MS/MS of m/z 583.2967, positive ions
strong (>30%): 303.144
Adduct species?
[2M+Na]+
Best-fit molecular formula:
C13H20N4O3
Major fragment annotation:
303.144 C13H20N4NaO3+
Which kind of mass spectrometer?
Bruker timsTOF Pro 2
CE:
40 eV
CCS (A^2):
230.9
